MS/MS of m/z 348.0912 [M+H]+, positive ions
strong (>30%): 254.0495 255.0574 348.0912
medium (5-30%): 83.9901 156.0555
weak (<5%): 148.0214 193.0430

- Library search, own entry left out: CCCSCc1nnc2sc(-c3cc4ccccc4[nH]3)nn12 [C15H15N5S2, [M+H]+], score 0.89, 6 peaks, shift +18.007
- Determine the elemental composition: C18H13N5OS
- What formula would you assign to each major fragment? 254.0495 C12H8N5S+
- In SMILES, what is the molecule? c1ccc(OCc2nnc3sc(-c4cc5ccccc5[nH]4)nn23)cc1
- MS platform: Orbitrap ID-X
- Which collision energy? NCE 20%
